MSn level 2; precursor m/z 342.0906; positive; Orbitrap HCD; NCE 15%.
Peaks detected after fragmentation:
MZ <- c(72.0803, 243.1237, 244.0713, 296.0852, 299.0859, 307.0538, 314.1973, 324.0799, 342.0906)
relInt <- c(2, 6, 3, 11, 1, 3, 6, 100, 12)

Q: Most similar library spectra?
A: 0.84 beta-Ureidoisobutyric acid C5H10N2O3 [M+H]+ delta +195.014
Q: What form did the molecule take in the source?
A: [M+H]+
Q: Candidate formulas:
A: C17H15N3O3S (-0.3 ppm), C7H19ClF2N5O4P (+0.6 ppm), C9H19N5O5S2 (+1.7 ppm), C10H12FN9O2S (+4.3 ppm); 43 CHNOPSFCl formulas within 5 ppm
Q: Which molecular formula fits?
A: C17H15N3O3S
Q: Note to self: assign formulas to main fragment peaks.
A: 324.0799 C17H14N3O2S+; 296.0852 C16H14N3OS+; 244.0713 C12H10N3O3+
Q: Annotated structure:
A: O=C(Cc1cccs1)NCc1cccc(-n2ccc(C(=O)O)n2)c1
